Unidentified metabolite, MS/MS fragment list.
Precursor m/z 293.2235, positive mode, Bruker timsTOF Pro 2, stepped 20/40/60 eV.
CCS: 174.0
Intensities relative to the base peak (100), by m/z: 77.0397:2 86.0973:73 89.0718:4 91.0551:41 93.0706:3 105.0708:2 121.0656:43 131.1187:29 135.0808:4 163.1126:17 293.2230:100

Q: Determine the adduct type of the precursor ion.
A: [M+H]+
Q: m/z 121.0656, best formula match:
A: C8H9O+
Q: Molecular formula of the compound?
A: C17H28N2O2
Q: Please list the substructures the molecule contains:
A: amide, methoxy, tertiary amine, benzene ring
Q: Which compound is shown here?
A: N-[1-(2-methoxyphenyl)-2-methylpropan-2-yl]-2-[methyl(propan-2-yl)amino]acetamide
Q: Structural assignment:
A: COc1ccccc1CC(C)(C)NC(=O)CN(C)C(C)C
